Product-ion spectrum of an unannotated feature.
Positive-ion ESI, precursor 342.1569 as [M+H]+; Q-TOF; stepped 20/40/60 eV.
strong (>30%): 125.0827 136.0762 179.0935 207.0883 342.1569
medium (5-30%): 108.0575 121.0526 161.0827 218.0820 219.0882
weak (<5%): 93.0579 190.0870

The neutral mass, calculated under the [M+H]+ assumption, is 342.1569 - 1.0073 = 341.1496 Da.
Q: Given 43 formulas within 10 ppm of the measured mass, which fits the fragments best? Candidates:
C14H20FN5O4 -0.9 ppm, 100%
C15H24N3O4P -2.4 ppm, 100%
C17H19N5O3 +2.4 ppm, 100%
C17H27NO2S2 +3.8 ppm, 100%
Candidate C17H19N5O3 preferred (+2.4 ppm, RDBE 11); candidates such as C14H20FN5O4 achieve the same coverage only with more heteroatom kinds.
Fragment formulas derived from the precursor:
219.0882 C10H11N4O2+, loss of C7H9NO
218.0820 C12H12NO3+, loss of C5H8N4
207.0883 C9H11N4O2+, loss of C8H9NO
179.0935 C8H11N4O+, loss of C9H9NO2
161.0827 C8H9N4+, loss of C9H11NO3
136.0762 C8H10NO+, loss of C9H10N4O2
125.0827 C5H9N4+, loss of C12H11NO3
121.0526 C5H5N4+, loss of C12H15NO3
108.0575 C5H6N3+, loss of C12H14N2O3
Substructures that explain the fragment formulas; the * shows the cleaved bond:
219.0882 *CC(CC(*)=O)C(=O)Nc1nncn1C1CC1
218.0820 *C(=O)C1CC(=O)N(c2ccc(OC)cc2)C1
207.0883 *C(=O)CC(*)C(=O)Nc1nncn1C1CC1
136.0762 *CN(*)c1ccc(OC)cc1
The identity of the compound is COc1ccc(N2CC(C(=O)Nc3nncn3C3CC3)CC2=O)cc1, formula C17H19N5O3.
